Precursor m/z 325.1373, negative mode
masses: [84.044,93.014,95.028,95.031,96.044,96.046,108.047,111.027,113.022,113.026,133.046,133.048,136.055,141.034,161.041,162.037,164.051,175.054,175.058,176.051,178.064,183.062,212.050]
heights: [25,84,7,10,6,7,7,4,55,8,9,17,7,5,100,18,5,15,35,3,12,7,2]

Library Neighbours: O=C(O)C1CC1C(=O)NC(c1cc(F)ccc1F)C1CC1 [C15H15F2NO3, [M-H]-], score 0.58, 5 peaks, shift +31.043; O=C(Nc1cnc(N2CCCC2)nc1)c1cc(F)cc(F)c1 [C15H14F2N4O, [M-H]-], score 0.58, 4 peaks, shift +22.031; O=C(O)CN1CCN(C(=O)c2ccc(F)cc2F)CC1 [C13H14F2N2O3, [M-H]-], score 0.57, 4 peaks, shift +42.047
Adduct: [M-H]-
Candidate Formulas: C17H24FO3P (-0.4 ppm), C16H20F2N2O3 (+1.2 ppm), C20H23O2P (+3.1 ppm), C15H22N2O6 (-9.8 ppm); 44 CHNOPSFCl formulas within 10 ppm
Formula: C16H20F2N2O3
Fragments: 162.037 C9H5FNO-; 161.041 C10H6FO-; 113.022 C6H3F2-; 93.014 C6H2F-; 84.044 C4H6NO-
Smiles: C1(O)(CC(N)=O)CCCN(C(=O)CCc2ccc(F)cc2F)C1
Instrument: Bruker timsTOF Pro 2
Collision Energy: 60 eV
Ccs: 172.0
